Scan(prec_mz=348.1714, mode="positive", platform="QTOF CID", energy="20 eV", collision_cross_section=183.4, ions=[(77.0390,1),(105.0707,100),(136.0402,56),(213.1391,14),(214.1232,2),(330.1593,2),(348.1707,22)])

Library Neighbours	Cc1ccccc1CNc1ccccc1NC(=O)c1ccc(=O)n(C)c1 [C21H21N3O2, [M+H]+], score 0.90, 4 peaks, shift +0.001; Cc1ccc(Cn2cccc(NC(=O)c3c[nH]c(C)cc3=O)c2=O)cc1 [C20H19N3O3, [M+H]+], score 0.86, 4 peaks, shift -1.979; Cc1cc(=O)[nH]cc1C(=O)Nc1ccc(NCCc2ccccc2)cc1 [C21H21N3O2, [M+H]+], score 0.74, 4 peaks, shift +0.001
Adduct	[M+H]+
Formula	C21H21N3O2
Precursor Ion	C21H22N3O2+
Fragments	213.1391 C14H17N2+; 136.0402 C7H6NO2+; 105.0707 C8H9+
Smiles	Cc1ccccc1CNc1ccccc1NC(=O)c1c[nH]c(=O)cc1C
